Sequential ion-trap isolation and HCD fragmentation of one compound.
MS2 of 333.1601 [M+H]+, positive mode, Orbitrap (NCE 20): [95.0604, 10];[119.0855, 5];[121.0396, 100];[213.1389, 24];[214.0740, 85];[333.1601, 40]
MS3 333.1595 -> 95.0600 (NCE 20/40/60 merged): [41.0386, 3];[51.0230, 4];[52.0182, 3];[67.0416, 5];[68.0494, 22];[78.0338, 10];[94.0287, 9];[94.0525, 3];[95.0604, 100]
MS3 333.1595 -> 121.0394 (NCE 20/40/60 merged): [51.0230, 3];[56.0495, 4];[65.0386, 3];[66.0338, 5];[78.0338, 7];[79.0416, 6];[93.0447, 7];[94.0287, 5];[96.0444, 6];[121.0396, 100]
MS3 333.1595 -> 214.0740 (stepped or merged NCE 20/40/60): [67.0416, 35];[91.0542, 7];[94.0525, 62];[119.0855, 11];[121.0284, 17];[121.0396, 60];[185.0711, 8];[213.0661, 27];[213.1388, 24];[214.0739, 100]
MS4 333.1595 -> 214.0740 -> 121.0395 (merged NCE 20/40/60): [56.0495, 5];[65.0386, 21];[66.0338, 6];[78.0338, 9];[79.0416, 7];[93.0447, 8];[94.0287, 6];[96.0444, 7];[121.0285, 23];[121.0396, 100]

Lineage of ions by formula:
C21H21N2O2+ -(C16H14O2)-> C5H7N2+
C21H21N2O2+ -(C15H16O)-> C6H5N2O+
C21H21N2O2+ -(C9H11)-> C12H10N2O2+ -(C6H5O)-> C6H5N2O+
{"formula": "C21H20N2O2", "name": "Ly93", "smiles": "CCc1ccccc1COc1ccccc1C(=O)Nc1cccnc1"}
